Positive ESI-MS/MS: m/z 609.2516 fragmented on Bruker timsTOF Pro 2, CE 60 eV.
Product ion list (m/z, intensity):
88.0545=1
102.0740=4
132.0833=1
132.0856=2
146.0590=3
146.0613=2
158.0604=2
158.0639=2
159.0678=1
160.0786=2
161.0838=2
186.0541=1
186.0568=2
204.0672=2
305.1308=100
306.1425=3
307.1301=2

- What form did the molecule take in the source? [2M+H]+
- Proposed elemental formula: C16H17FN2O3
- Give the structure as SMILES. O=C(Cn1ccc(=O)c2ccccc21)N1CC(F)CC1CO
- Identify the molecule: 1-{2-[(2S,4S)-4-fluoro-2-(hydroxymethyl)pyrrolidin-1-yl]-2-oxoethyl}-1,4-dihydroquinolin-4-one
